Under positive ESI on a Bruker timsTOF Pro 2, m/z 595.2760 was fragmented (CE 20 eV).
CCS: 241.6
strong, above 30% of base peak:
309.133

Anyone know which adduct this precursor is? [2M+Na]+
Q: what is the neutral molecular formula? C15H18N4O2
